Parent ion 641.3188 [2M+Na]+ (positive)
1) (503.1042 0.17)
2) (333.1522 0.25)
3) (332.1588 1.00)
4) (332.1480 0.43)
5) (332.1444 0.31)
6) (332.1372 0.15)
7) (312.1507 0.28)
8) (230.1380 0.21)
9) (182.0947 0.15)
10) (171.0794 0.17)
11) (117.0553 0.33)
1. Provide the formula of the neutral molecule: C16H21F2N3O
2. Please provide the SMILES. Cc1ccnc(C(NC(=O)C2CCC(F)(F)CC2)C2CC2)n1
3. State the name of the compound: N-[cyclopropyl(4-methylpyrimidin-2-yl)methyl]-4,4-difluorocyclohexane-1-carboxamide
4. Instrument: Bruker timsTOF Pro 2
5. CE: 60 eV
6. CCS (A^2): 254.7
